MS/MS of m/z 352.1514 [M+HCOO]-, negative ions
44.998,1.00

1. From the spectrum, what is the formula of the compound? C15H21N3O4
2. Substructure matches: amide, alcohol, tertiary amine, benzene ring, pyrrolidine
3. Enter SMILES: C1(N(C)C)CN(C(=O)c2ccc(OCC(N)=O)cc2)CC1O
4. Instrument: Orbitrap ID-X
5. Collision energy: NCE 60
